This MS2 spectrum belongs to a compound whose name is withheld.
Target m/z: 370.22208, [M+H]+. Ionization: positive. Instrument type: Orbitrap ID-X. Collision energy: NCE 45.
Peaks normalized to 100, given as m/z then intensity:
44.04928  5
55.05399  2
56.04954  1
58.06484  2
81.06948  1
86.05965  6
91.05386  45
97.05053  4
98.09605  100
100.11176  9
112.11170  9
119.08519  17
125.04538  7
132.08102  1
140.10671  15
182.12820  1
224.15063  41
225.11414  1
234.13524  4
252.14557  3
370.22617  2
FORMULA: C20H27N5O2
SMILES: C(CC)(C(=O)Nc1ncn(CC(=O)N2CCCCCC2)n1)c1ccccc1
